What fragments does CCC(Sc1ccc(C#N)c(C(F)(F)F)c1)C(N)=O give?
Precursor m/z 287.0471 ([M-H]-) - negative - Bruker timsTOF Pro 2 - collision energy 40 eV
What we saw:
**above 30% of base peak** 185.033
**5-30%** 215.002,201.994
**below 5%** 170.022
